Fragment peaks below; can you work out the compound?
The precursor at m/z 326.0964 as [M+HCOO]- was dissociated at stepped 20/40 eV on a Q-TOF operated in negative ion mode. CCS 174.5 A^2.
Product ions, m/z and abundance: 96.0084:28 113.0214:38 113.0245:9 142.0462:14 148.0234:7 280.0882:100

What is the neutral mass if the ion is [M+HCOO]-? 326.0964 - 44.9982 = 281.0982 Da.
Accurate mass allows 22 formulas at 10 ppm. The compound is C13H13F2N3O2 (+2.2 ppm, 8 rings plus double bonds).
Fragment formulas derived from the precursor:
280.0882 C13H12F2N3O2-, loss of formic acid from the adduct (CH2O2)
142.0462 C7H6F2N-, loss of C7H8N2O4
113.0214 C6H3F2-, loss of C8H11N3O4
Explained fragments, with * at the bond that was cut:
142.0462 *NCc1cc(F)ccc1F
113.0214 *c1cc(F)ccc1F
With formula C13H13F2N3O2, the structure that explains the spectrum is Cc1cc(CNC(=O)NCc2cc(F)ccc2F)on1.
